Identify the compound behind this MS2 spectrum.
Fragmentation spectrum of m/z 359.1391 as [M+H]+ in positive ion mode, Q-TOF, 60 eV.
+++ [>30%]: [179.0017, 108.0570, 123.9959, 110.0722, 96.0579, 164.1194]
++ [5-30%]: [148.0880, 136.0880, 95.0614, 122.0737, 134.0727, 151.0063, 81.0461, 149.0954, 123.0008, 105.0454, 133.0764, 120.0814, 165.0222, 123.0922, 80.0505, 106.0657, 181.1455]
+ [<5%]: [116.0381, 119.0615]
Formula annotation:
C17H19ClN6O
Which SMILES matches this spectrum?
Cn1nccc1N1CCCC(NC(=O)c2n[nH]c3ccc(Cl)cc23)C1
